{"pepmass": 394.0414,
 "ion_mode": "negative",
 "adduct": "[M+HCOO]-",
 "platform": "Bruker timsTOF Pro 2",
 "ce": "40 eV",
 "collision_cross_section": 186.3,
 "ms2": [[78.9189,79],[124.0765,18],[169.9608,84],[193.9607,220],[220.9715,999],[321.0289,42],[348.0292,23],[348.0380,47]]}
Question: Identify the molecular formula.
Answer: C15H16BrN3O2
Question: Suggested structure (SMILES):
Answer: C(=O)(NCC1CCOC1)c1cnn(-c2ccc(Br)cc2)c1
